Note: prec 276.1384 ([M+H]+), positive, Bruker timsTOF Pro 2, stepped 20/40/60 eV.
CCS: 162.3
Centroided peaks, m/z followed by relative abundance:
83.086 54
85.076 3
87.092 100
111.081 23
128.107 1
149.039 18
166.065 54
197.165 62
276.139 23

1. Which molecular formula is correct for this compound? C11H21N3O3S
2. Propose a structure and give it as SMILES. NS(=O)(=O)N1CCN(C(=O)CC2CCCC2)CC1
